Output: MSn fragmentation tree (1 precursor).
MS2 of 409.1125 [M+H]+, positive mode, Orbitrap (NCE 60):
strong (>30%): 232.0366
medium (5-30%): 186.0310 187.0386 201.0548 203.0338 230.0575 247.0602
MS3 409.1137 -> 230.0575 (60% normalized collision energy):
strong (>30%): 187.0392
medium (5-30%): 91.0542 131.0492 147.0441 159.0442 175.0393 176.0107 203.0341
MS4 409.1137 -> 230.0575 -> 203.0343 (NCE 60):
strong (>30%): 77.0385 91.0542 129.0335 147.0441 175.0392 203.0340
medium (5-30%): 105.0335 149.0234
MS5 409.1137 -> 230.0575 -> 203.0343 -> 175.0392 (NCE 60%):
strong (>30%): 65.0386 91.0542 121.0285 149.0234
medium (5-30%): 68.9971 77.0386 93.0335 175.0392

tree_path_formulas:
C19H21O10+ -(C6H11O6)-> C13H10O4+ -(C2H3)-> C11H7O4+ -(CO)-> C10H7O3+
FORMULA	C19H20O10
NAME	Khelloside
SMILES	COc1c2ccoc2cc2oc(COC3OC(CO)C(O)C(O)C3O)cc(=O)c12
MAIN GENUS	Ammi
